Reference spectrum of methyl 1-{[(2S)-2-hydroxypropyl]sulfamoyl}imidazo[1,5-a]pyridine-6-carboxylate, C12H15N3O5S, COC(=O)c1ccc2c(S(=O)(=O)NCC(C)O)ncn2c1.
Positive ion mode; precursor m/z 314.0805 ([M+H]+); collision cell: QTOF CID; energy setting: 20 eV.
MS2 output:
big peaks: 239.0127. mid-size peaks: 164.0350	175.0513	177.0667	257.0229	296.0707	314.0812. small peaks: 136.0397.
CCS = 167.6
